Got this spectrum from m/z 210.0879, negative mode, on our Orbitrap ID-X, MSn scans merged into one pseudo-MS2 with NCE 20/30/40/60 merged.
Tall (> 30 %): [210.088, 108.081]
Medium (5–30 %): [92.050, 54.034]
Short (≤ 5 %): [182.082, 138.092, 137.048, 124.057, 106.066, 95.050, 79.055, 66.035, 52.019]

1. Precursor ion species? [M-H]-
2. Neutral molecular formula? C9H13N3O3
3. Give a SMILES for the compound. Cn1cc(C2OCCCC2C(=O)O)nn1
